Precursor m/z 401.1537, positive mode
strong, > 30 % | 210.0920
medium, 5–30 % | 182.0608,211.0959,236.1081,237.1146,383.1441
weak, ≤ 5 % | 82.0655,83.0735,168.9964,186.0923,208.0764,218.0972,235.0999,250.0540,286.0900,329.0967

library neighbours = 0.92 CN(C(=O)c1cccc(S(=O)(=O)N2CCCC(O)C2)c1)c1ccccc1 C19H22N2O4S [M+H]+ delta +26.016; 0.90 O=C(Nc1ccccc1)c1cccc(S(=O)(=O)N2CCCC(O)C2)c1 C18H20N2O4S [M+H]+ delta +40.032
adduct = [M+H]+
candidate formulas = C21H24N2O4S (+1.9 ppm), C16H22ClF5N4 (+2.8 ppm), C14H18F6N6O (+4.5 ppm), C26H24O2S (-8.2 ppm); 147 CHNOPSFCl formulas within 10 ppm
formula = C21H24N2O4S
fragments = 383.1441 C21H23N2O3S+; 329.0967 C17H17N2O3S+; 236.1081 C16H14NO+; 210.0920 C14H12NO+
smiles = O=C(c1cccc(S(=O)(=O)N2CCCC(O)C2)c1)N1CCCc2ccccc21
instrument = Bruker timsTOF Pro 2
collision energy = 40 eV
ccs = 192.9
